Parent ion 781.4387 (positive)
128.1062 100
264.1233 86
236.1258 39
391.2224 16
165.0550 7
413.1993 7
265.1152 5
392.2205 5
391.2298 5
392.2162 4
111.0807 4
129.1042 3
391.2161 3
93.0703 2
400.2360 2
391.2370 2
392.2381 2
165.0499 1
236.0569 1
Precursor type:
[2M+H]+
What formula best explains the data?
C21H30N2O5
Structural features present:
amide; methoxy; benzene ring
Structure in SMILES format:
COc1cc(OC)cc(C(=O)NC(C(=O)NC2CC3OCCCC23)C(C)C)c1
Instrument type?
Bruker timsTOF Pro 2
Energy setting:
40 eV
Collision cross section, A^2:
280.0
